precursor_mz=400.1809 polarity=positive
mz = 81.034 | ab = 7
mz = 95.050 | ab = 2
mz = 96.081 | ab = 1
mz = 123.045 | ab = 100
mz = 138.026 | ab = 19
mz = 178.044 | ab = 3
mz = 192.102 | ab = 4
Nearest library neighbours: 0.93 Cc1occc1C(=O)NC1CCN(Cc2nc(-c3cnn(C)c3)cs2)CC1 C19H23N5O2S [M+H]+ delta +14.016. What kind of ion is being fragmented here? [M+H]+. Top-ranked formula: C20H25N5O2S. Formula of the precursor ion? C20H26N5O2S+. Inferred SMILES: Cc1cc(C(=O)NC2CCN(Cc3nc(-c4cnn(C)c4)cs3)CC2)c(C)o1. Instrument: Bruker timsTOF Pro 2. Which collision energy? 60 eV. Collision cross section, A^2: 200.1.
